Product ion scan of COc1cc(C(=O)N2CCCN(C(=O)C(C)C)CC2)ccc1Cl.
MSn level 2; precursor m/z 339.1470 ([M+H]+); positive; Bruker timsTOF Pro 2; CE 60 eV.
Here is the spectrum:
big peaks, >30% | 77.0387 [C6H5+] 110.9999 [C6H4Cl+] 125.9872 [C6H3ClO+] 141.0111 [C7H6ClO+] 169.0057 [C8H6ClO2+]
mid-size peaks, 5-30% | 75.0229 [C6H3+] 79.0537 [C6H7+] 105.0703 113.0151 [C6H6Cl+]
Collision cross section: 177.3
